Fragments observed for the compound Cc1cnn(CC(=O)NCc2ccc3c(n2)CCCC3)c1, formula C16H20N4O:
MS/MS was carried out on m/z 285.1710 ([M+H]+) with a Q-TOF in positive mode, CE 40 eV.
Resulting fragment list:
Abundant [30-100%]: 146.097 [C10H12N+]
Less abundant [5-30%]: 161.108 [C10H13N2+], 95.061 [C5H7N2+], 203.119 [C12H15N2O+], 163.124 [C10H15N2+], 131.074 [C9H9N+], 105.070, 144.082 [C10H10N+], 123.056 [C6H7N2O+]
Low abundance [0-5%]: 175.124 [C11H15N2+], 118.066 [C8H8N+], 129.071 [C10H9+], 91.055, 173.109 [C11H13N2+]
